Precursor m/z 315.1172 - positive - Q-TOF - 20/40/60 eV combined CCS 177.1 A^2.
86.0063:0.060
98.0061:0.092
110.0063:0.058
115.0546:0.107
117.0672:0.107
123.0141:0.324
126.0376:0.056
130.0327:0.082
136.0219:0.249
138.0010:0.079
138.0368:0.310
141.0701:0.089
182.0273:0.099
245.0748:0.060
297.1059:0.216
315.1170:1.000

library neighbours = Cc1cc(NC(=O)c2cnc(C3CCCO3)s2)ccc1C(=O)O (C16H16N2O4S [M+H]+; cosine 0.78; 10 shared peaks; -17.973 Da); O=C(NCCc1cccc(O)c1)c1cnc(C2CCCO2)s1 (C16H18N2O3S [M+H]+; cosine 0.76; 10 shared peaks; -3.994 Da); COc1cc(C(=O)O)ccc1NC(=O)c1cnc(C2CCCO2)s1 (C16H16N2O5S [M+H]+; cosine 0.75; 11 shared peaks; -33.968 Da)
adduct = [M+H]+
neutral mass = 314.1089
candidate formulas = C17H18N2O2S (+3.3 ppm), C13H24ClFO3S (-6.2 ppm), C11H18ClF3N4O (-7.0 ppm); 52 CHNOPSFCl formulas within 10 ppm
formula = C17H18N2O2S
fragments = 297.1059 C17H17N2OS+, 182.0273 C8H8NO2S+, 138.0368 C7H8NS+, 138.0010 C6H4NOS+, 136.0219 C7H6NS+, 123.0141 C6H5NS+, 115.0546 C9H7+, 98.0061 C4H4NS+
neutral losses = H2O (water) to 297.1059
rdbe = 10
smiles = c12ccccc1C(CNC(=O)c1cnc(C3CCCO3)s1)C2
